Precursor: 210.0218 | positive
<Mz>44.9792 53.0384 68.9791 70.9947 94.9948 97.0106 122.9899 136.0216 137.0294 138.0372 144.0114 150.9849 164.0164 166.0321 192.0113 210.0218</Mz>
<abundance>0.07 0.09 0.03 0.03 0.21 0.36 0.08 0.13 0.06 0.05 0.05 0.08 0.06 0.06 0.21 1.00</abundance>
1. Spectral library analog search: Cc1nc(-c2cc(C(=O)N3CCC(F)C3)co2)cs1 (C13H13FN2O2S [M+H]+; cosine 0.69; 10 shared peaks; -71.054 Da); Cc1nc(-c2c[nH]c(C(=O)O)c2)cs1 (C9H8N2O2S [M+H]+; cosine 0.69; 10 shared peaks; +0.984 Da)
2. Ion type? [M+H]+
3. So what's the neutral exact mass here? 209.0147
4. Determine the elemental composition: C9H7NO3S
5. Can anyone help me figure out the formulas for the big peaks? 192.0113 C9H6NO2S+; 166.0321 C8H8NOS+; 164.0164 C8H6NOS+; 138.0372 C7H8NS+; 137.0294 C7H7NS+; 136.0216 C7H6NS+; 53.0384 C4H5+
6. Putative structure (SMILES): Cc1nc(-c2cc(C(=O)O)co2)cs1
7. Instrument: Orbitrap ID-X
8. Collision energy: merged NCE 20/30/45/60
